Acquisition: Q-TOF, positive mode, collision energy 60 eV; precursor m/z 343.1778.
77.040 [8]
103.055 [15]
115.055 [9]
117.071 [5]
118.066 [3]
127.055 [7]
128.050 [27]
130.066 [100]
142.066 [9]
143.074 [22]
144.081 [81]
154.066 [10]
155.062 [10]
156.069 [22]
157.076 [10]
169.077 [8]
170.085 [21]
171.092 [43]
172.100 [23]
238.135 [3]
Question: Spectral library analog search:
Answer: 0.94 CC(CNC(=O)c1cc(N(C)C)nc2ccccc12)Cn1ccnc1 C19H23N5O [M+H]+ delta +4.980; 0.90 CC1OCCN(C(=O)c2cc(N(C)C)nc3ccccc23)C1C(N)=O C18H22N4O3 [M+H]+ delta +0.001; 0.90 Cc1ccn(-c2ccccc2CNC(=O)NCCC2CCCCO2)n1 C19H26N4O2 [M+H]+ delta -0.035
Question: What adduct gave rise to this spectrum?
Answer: [M+H]+
Question: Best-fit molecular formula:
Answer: C18H22N4O3
Question: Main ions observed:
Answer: 172.100 C11H12N2+, 171.092 C11H11N2+, 156.069 C10H8N2+, 130.066 C9H8N+, 128.050 C9H6N+
Question: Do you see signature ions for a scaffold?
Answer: 77.040 = phenyl
Question: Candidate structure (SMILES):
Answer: COC1CC(C(N)=O)N(C(=O)c2cc(N(C)C)nc3ccccc23)C1
Question: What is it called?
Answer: (2S,4S)-1-[2-(dimethylamino)quinoline-4-carbonyl]-4-methoxypyrrolidine-2-carboxamide
